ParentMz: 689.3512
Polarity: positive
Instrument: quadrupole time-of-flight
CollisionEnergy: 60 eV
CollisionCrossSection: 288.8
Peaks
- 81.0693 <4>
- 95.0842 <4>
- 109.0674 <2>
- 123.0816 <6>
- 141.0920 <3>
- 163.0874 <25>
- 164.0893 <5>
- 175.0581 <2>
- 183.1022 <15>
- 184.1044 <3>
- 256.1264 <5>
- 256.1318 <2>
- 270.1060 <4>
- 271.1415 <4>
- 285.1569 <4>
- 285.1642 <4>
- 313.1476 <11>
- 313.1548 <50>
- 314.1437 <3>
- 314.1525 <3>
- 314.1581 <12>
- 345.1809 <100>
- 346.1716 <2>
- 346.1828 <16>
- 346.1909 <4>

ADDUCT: [2M+H]+
NEUTRAL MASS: 344.1736
FORMULA: C19H24N2O4
SMILES: COC(=O)CC1(CC(=O)Nc2cccc3c2CN(C)C3=O)CCCC1
